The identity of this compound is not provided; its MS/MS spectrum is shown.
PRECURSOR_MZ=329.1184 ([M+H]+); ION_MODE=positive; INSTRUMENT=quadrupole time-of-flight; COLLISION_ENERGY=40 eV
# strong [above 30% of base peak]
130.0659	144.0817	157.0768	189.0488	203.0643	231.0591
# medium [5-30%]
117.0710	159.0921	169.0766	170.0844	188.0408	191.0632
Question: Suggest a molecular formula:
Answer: C15H16N6OS
Question: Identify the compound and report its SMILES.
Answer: Cc1ccccc1-n1ccnc1SCC(=O)NCc1c[nH]nn1
